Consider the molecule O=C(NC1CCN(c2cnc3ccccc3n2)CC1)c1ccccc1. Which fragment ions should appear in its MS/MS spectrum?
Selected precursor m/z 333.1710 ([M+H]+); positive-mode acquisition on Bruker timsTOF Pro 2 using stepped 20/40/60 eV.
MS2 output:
333.172: 100 C20H21N4O+; 212.119: 27 C13H14N3+;
184.088: 8 C11H10N3+; 158.072: 36 C9H8N3+;
131.061: 4 C8H7N2+; 129.046: 16 C8H5N2+;
105.035: 42 C7H5O+; 102.035: 4 C7H4N+;
77.040: 16 C6H5+
